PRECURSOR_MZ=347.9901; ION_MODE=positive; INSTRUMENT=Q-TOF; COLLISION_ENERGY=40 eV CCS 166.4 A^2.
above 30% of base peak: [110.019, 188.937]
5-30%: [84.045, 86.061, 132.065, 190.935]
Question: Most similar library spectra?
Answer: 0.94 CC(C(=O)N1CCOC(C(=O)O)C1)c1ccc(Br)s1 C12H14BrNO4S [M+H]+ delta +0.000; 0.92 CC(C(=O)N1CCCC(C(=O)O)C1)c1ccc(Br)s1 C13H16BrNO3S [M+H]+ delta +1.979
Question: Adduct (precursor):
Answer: [M+H]+
Question: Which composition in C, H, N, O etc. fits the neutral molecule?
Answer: C12H14BrNO4S
Question: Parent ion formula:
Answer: C12H15BrNO4S+
Question: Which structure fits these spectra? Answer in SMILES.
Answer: CC(C(=O)N1CCOCC1C(=O)O)c1ccc(Br)s1
